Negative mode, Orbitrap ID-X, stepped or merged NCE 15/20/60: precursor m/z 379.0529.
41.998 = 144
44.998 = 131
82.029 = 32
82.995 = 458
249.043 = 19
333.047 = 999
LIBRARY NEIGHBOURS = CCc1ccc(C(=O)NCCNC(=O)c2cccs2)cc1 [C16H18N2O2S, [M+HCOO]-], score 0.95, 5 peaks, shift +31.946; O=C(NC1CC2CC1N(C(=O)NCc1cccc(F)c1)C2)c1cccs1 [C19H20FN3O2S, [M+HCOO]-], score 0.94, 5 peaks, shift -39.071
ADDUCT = [M+HCOO]-
NEUTRAL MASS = 334.0543
FORMULA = C16H15ClN2O2S
FRAGMENTS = 333.047 C16H14ClN2O2S-, 82.995 C4H3S-, 82.029 C4H4NO-, 41.998 CNO-
GROUPS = amide, lactam, benzene ring, thiophene, aryl chloride
SMILES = O=C(NCC1CC(=O)N(c2ccc(Cl)cc2)C1)c1cccs1
